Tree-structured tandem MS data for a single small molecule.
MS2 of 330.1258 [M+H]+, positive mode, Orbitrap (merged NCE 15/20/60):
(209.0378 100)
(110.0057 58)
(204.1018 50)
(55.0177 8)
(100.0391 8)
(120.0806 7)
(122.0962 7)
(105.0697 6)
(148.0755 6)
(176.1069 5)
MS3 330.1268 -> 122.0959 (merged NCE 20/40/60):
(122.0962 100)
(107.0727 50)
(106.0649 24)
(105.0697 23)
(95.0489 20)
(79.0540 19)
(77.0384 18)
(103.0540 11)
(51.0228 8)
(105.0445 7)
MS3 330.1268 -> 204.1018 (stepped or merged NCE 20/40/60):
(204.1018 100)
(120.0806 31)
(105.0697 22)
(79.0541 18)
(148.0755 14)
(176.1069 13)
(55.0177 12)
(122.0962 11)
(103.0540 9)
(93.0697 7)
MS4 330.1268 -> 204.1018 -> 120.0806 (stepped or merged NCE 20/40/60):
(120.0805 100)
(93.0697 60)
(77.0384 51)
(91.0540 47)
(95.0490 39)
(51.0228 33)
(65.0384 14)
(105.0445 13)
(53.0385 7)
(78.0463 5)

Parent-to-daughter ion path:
C17H20N3O2S+ -(C9H8N2O2S)-> C8H12N+
C17H20N3O2S+ -(C5H6N2S)-> C12H14NO2+ -(C4H4O2)-> C8H10N+
Molecular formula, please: C17H19N3O2S. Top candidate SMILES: Cc1ccc(NC(=O)CCC(=O)NN=Cc2cccs2)cc1C.
